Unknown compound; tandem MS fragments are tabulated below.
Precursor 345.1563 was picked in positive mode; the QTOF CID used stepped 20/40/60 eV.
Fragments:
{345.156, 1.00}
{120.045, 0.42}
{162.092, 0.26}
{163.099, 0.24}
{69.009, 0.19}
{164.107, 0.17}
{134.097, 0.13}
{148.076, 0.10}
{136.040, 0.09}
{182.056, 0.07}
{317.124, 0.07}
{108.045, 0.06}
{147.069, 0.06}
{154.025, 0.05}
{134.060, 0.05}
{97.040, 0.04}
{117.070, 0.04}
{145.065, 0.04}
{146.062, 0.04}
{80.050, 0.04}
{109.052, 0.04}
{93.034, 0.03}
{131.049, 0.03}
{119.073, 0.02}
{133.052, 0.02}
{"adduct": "[M+H]+", "formula": "C17H20N4O4", "smiles": "CCn1nc(C)c([N+](=O)[O-])c1C(=O)N1CC(C)(C)Oc2ccccc21", "name": "4-(1-ethyl-3-methyl-4-nitro-1H-pyrazole-5-carbonyl)-2,2-dimethyl-3,4-dihydro-2H-1,4-benzoxazine"}
